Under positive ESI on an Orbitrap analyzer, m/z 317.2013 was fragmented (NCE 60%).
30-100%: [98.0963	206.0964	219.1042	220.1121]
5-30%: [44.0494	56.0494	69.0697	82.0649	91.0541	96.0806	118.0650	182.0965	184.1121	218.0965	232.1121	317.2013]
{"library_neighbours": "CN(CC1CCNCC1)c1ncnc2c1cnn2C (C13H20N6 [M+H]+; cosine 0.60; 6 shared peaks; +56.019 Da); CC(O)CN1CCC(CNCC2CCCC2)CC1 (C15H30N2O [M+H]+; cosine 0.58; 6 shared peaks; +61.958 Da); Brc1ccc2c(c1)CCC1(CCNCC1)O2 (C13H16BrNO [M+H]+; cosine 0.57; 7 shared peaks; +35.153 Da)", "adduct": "[M+H]+", "formula": "C22H24N2", "class": "Phenylquinolines", "groups": "secondary amine, benzene ring, pyridine, piperidine", "name": "Pipequaline", "smiles": "c1ccc(-c2cc(CCC3CCNCC3)c3ccccc3n2)cc1"}
